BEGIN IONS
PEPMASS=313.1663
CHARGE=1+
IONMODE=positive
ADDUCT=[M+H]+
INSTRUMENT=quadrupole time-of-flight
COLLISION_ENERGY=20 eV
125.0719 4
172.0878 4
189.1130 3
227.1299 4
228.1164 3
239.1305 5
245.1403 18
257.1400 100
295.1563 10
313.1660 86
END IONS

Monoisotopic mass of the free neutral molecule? 312.1586. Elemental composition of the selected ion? C17H21N4O2+. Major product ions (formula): 295.1563 C17H19N4O+, 257.1400 C14H17N4O+, 245.1403 C13H17N4O+, 239.1305 C14H15N4+, 125.0719 C6H9N2O+. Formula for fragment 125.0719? C6H9N2O+. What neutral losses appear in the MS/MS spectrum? H2O (water) to 295.1563. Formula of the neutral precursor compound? C17H20N4O2. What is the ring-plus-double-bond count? 10. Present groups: lactam, aniline nitrogen, benzene ring. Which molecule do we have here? 5-[(5-cyclopropyl-1,2,4-oxadiazol-3-yl)methyl]-1,3-dimethyl-2,3,4,5-tetrahydro-1H-1,5-benzodiazepin-2-one. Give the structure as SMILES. CC1CN(Cc2noc(C3CC3)n2)c2ccccc2N(C)C1=O.
